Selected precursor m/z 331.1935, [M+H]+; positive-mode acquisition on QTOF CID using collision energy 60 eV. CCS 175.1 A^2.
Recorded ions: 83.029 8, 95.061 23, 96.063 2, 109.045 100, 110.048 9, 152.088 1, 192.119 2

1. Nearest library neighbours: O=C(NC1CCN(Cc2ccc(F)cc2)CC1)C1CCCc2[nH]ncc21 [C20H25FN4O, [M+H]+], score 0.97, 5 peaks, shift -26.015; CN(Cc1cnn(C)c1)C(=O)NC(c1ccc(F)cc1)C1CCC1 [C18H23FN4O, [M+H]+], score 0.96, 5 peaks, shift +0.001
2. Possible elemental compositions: C18H23FN4O (+1.9 ppm), C8H21F3N10O (+3.1 ppm), C12H25F3N4O3 (-5.0 ppm), C9H27ClN8O3 (-9.8 ppm); 30 CHNOPSFCl formulas within 10 ppm
3. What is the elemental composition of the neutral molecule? C18H23FN4O
4. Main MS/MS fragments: 109.045 C7H6F+; 95.061 C5H7N2+
5. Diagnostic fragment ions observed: 109.045 = fluorobenzyl
6. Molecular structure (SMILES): Cn1ccnc1CNC(=O)C1CCCN(Cc2cccc(F)c2)C1
